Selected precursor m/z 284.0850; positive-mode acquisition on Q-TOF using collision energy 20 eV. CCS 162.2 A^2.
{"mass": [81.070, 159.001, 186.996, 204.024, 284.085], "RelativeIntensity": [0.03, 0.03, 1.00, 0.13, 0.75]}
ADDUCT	[M+H-H2O]+
NEUTRAL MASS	301.0881
PRECURSOR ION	C14H16ClFNO2+
FRAGMENTS	186.996 C8H5ClFO2+
FORMULA	C14H17ClFNO3
RDBE	6
GROUPS	amide; alcohol; methoxy; benzene ring; aryl fluoride; aryl chloride
NAME	3-chloro-2-fluoro-N-{[(1S,2R)-2-hydroxycyclopentyl]methyl}-5-methoxybenzamide
SMILES	COc1cc(Cl)c(F)c(C(=O)NCC2CCCC2O)c1
